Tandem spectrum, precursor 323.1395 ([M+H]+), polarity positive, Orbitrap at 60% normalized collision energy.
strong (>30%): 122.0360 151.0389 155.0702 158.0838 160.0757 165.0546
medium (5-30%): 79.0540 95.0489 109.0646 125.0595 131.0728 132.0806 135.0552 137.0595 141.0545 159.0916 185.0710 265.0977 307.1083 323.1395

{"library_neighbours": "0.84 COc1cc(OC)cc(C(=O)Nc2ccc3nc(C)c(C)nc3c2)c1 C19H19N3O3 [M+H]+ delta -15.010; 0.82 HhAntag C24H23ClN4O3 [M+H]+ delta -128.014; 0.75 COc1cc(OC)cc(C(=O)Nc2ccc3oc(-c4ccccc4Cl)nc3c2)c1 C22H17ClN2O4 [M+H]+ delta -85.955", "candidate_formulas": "C13H23ClF4O2 (-0.1 ppm), C19H18N2O3 (+1.5 ppm), C17H20F2N2S (+2.2 ppm), C9H16F2N8O3 (+2.7 ppm); 25 CHNOPSFCl formulas within 5 ppm", "formula": "C19H18N2O3", "precursor_ion": "C19H19N2O3+", "fragments": "307.1083 C18H15N2O3+, 265.0977 C16H13N2O2+, 185.0710 C11H9N2O+, 165.0546 C9H9O3+, 158.0838 C10H10N2+, 151.0389 C8H7O3+, 125.0595 C7H9O2+, 122.0360 C7H6O2+", "smiles": "COc1cc(OC)cc(C(=O)Nc2cccc3nc(C)ccc23)c1"}
